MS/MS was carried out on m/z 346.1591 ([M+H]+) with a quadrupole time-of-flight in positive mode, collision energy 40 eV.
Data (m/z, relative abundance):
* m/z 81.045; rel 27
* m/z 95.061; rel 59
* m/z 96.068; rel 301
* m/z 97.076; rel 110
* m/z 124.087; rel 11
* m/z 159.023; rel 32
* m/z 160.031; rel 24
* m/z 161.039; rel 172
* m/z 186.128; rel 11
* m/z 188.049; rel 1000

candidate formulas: C18H23N3O2S (+2.1 ppm), C9H24ClN7O5 (-2.7 ppm), C15H22ClF2N5 (-3.9 ppm), C12H25F2N3O4S (-4.5 ppm), C12H26Cl2FN5O (+5.7 ppm); 59 CHNOPSFCl formulas within 10 ppm
formula: C18H23N3O2S
fragments: 97.076 C5H9N2+; 96.068 C5H8N2+; 95.061 C5H7N2+
groups: sulfonamide, benzene ring, pyrazole
smiles: Cc1cccc(C2=CCN(S(=O)(=O)c3c(C)cnn3C)CC2)c1C
name: 1-[(1,4-dimethyl-1H-pyrazol-5-yl)sulfonyl]-4-(2,3-dimethylphenyl)-1,2,3,6-tetrahydropyridine
